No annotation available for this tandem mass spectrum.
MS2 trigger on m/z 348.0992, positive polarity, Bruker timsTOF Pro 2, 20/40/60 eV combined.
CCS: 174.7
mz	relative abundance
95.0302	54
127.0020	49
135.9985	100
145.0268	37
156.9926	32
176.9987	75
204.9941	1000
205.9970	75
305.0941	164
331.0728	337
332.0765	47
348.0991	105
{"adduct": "[M+H]+", "neutral_losses": "H3N (ammonia) to 331.0728; CHNO (isocyanic acid) to 305.0941", "formula": "C14H16F3N3O2S", "smiles": "NC(=O)N1CCCN(C(=O)c2ccc(SC(F)(F)F)cc2)CC1"}
